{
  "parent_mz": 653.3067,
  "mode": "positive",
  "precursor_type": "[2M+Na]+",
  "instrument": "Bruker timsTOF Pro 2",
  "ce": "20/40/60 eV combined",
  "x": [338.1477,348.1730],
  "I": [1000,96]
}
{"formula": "C17H21N3O3", "rdbe": "9"}
